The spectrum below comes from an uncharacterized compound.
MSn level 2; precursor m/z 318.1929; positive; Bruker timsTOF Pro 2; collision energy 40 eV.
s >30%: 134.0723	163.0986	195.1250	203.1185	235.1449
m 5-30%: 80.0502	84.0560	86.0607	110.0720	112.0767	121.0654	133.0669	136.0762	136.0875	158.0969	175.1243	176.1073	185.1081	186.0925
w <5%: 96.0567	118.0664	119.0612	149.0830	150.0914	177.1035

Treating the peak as [M+H]+ leaves a neutral of 318.1929 - 1.0073 = 317.1856 Da.
15 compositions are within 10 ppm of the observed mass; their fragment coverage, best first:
C16H23N5O2 +1.4 ppm, 100%
C15H27NO6 +5.6 ppm, 74%
C11H24ClN9 +4.1 ppm, 72%
C14H22F3N5 +9.1 ppm, 67%
Annotation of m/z 185.1081 as C12H13N2+ requires C16H23N5O2; C15H27NO6 cannot supply it.
C16H23N5O2 was retained as the molecular formula: +1.4 ppm, RDBE 8, best fragment agreement.
Which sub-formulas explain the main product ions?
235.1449 C13H19N2O2+, loss of C3H5N3
203.1185 C12H15N2O+, loss of C4H9N3O
195.1250 C9H15N4O+, loss of C7H9NO
185.1081 C12H13N2+, loss of C4H11N3O2
163.0986 C8H11N4+, loss of C8H13NO2
134.0723 C7H8N3+, loss of C9H16N2O2
110.0720 C5H8N3+, loss of C11H16N2O2
86.0607 C4H8NO+, loss of C12H16N4O
80.0502 C5H6N+, loss of C11H18N4O2
Spectrum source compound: [nH]1nc(C)nc1C1CC(OC)CN1Cc1noc2c1CCCC2, C16H23N5O2.
